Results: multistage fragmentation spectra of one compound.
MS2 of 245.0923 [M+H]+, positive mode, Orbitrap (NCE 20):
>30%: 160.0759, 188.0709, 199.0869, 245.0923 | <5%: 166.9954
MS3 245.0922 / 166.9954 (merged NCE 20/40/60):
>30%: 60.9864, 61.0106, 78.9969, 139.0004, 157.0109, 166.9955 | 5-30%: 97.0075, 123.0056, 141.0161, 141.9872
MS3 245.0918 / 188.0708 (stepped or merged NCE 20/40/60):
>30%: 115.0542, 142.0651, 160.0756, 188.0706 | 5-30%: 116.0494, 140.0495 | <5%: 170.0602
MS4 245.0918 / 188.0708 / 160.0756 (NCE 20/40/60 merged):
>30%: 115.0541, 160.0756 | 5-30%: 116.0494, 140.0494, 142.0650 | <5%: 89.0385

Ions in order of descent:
C13H13N2O3+, minus C2H3NO gives C11H10NO2+, minus CO gives C10H10NO+
1. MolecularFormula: C13H12N2O3
2. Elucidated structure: Cc1cc(C(=O)NCC(=O)O)nc2ccccc12
